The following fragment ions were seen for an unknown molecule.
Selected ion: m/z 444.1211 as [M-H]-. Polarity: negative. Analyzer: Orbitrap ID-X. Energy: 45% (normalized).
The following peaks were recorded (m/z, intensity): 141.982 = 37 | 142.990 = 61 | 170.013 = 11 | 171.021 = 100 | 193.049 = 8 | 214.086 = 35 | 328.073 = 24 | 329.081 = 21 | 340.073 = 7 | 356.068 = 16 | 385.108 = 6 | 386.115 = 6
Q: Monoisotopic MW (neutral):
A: 445.1292
Q: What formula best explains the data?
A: C23H24ClNO6
Q: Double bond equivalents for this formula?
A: 12
Q: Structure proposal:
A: CCOc1cc(C2C3=C(CCCC3=O)NC3=C2C(=O)CCC3)cc(Cl)c1OCC(=O)O
